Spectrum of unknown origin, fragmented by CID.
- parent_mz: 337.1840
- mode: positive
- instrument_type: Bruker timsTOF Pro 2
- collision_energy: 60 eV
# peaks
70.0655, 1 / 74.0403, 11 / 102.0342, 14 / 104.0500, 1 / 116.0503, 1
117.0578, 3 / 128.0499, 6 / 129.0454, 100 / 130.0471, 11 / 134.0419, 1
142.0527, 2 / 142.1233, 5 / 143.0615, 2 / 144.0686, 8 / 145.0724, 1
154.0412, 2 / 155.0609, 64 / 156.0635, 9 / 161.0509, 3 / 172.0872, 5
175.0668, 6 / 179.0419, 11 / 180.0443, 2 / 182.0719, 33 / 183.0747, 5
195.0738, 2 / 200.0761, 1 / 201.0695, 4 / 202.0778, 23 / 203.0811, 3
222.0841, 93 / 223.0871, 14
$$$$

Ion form [M+H]+; neutral M computed as 337.1840 - 1.0073 = 336.1767.
Of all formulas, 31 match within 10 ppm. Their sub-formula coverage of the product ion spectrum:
C12H20N10O2 -1.0 ppm, 86%
C17H22F2N4O +1.7 ppm, 94%
C17H25FN4S -5.0 ppm, 56%
C20H21FN4 +5.1 ppm, 86%
C12H25FN6O2S +7.0 ppm, 60%
The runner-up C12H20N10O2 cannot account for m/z 161.0509, which C17H22F2N4O explains as C9H6FN2+.
C17H22F2N4O explains the most fragment signal, so it is taken as the formula (+1.7 ppm, 8 rings plus double bonds).
Product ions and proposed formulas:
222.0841 C11H10F2N3+, loss of C6H13NO
202.0778 C11H9FN3+, loss of C6H14FNO
179.0419 C9H5F2N2+, loss of C8H18N2O
175.0668 C10H8FN2+, loss of C7H15FN2O
172.0872 C10H10N3+, loss of C7H13F2NO
161.0509 C9H6FN2+, loss of C8H17FN2O
155.0609 C10H7N2+, loss of C7H16F2N2O
142.1233 C8H16NO+, loss of C9H7F2N3
Bond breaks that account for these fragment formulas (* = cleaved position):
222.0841 *CCNc1nc(C(F)F)nc2ccccc12
179.0419 *c1nc(C(F)F)nc2ccccc12
172.0872 *CCNc1nc(*)nc2ccccc12
142.1233 *CCN1CCOC(C)(C)C1
Output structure CC1(C)CN(CCNc2nc(C(F)F)nc3ccccc23)CCO1, formula C17H22F2N4O.
